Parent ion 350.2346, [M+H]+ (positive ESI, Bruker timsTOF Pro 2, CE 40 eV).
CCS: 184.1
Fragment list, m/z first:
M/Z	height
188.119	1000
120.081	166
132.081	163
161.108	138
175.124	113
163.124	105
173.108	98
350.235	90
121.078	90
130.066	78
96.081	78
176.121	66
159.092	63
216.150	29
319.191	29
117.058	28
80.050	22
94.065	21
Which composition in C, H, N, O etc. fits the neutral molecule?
C21H27N5
Does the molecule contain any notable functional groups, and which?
tertiary amine, aniline nitrogen, pyridine, pyrrolidine, pyrimidine
Give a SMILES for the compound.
C1CC1c1nc2c(c(NCC3CCN(C)C3c3cccnc3)n1)CCC2
